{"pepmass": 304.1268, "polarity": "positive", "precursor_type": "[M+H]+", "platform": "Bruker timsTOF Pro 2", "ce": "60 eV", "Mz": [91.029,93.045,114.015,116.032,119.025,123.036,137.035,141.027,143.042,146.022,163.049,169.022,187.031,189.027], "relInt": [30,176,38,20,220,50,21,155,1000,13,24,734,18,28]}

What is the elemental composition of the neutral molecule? C13H16F3N3O2
Peak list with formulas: 93.045 C5H5N2+
Putative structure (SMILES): CC1(CNC(=O)Nc2ccc(C(F)(F)F)nc2)CCOC1
